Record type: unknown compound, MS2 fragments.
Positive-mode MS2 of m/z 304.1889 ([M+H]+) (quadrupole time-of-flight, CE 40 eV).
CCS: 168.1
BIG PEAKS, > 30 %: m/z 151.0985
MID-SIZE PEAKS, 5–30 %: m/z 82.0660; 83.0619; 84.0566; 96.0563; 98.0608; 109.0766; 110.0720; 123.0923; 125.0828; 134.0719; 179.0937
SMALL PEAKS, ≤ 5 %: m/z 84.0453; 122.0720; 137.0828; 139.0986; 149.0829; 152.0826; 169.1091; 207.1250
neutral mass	303.1808
precursor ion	C14H22N7O+
fragments	179.0937 C8H11N4O+; 151.0985 C7H11N4+; 110.0720 C5H8N3+; 109.0766 C6H9N2+; 98.0608 C5H8NO+; 84.0566 C3H6N3+; 83.0619 C4H7N2+; 82.0660 C5H8N+
formula	C14H21N7O
rdbe	8
groups	amide, tertiary amine, pyrazole
smiles	Cc1cnn(CCNC(=O)C2Cn3c(C)nnc3CN2C)c1
name	3,7-dimethyl-N-[2-(4-methyl-1H-pyrazol-1-yl)ethyl]-5H,6H,7H,8H-[1,2,4]triazolo[4,3-a]pyrazine-6-carboxamide
